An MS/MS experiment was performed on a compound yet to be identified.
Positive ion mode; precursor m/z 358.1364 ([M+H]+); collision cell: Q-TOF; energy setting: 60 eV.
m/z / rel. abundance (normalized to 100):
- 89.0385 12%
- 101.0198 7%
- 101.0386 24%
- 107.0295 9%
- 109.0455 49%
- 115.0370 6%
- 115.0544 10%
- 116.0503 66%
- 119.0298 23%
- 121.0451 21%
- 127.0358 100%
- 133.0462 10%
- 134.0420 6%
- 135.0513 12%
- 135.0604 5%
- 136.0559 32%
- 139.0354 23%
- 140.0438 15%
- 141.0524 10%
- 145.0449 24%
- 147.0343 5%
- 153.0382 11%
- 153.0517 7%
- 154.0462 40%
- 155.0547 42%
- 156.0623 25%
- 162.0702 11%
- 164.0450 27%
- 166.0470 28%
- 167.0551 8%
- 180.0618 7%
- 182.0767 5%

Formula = C19H17F2N3O2
Smiles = N#Cc1cccc(CNC(=O)N2CCOC(c3ccc(F)c(F)c3)C2)c1
